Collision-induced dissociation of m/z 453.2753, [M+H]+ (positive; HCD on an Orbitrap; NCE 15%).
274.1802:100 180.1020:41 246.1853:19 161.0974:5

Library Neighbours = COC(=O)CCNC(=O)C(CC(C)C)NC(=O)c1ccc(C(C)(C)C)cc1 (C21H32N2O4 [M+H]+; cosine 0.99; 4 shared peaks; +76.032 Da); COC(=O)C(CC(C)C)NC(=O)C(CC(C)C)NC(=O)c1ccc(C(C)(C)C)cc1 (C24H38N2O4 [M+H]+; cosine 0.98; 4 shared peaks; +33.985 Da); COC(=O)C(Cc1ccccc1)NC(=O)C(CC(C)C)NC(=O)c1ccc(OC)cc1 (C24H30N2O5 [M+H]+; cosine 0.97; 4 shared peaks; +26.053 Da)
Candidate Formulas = C20H36N8O2S (-0.4 ppm), C14H35F3N8O5 (-0.5 ppm), C27H36N2O4 (+1.1 ppm), C28H32N6 (-1.8 ppm), C17H38Cl2N10 (+4.9 ppm); 42 CHNOPSFCl formulas within 5 ppm
Formula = C27H36N2O4
Fragments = 274.1802 C17H24NO2+, 246.1853 C16H24NO+, 180.1020 C10H14NO2+
Smiles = COC(=O)C(Cc1ccccc1)NC(=O)C(CC(C)C)NC(=O)c1ccc(C(C)(C)C)cc1
